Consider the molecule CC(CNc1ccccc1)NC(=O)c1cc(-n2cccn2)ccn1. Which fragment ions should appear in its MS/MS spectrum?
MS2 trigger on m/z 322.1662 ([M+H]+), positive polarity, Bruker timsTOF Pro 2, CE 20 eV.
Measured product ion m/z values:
tall (30-100%): 304.1560 [C18H18N5+]; 229.1090 [C12H13N4O+]. medium (5-30%): 171.0671 [C9H7N4+]; 134.0967 [C9H12N+]. short (0-5%): 322.1658 [C18H20N5O+].
